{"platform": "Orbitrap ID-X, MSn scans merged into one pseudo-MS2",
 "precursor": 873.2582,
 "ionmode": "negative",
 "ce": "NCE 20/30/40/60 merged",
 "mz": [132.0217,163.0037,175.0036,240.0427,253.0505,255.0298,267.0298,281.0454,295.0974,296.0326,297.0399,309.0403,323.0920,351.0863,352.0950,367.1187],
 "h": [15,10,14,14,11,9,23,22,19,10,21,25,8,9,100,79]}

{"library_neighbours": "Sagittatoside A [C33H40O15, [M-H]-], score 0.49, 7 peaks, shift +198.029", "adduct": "[M+Cl]-", "formula": "C39H50O20", "fragments": "367.1187 C21H19O6-", "rdbe": "15", "np_class": "Shikimates and Phenylpropanoids; Flavonoids; Flavonols", "groups": "phenol; alcohol; methoxy; glycoside; benzene ring; prenyl", "smiles": "COc1ccc(-c2oc3c(CC=C(C)C)c(OC4OC(CO)C(O)C(O)C4O)cc(O)c3c(=O)c2OC2OC(C)C(O)C(OC3OC(CO)C(O)C(O)C3O)C2O)cc1", "name": "Epimedin A1"}
